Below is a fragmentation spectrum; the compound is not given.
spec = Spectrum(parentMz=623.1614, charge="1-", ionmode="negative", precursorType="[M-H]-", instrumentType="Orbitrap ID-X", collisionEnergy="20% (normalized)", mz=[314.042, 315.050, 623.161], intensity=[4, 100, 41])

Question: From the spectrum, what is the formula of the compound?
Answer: C28H32O16
Question: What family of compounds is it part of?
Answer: Phenylpropanoids and polyketides > Flavonoids > Flavonoid glycosides
Question: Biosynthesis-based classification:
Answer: Shikimates and Phenylpropanoids > Flavonoids
Question: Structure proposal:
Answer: c1(O)ccc(-c2oc3cc(O)cc(O)c3c(=O)c2OC2OC(COC3OC(C)C(O)C(O)C3O)C(O)C(O)C2O)cc1OC
